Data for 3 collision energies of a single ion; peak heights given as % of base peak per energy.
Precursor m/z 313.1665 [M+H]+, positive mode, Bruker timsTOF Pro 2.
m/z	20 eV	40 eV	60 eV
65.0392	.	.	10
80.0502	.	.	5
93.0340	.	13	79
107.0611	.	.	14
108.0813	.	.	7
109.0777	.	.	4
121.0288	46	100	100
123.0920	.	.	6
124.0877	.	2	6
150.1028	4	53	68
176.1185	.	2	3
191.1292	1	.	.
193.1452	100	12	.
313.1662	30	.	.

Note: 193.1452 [C10H17N4+] is the top peak at low CE, replaced by 121.0288 [C7H5O2+] once the energy is high.
Formula:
C17H20N4O2
Any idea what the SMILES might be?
Cc1cnc(N2CCN(C(=O)c3ccc(O)cc3)CC2)nc1C
Which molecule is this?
4-[4-(4,5-dimethylpyrimidin-2-yl)piperazine-1-carbonyl]phenol
